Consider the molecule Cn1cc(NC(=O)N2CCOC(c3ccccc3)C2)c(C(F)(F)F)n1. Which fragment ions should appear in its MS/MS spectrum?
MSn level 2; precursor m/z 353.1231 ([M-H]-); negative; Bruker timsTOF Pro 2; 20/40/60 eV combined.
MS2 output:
353.124 100
162.092 63
175.000 51
132.082 47
190.023 45
164.044 20
119.049 4
133.066 3
119.052 3
116.050 2
CCS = 181.5
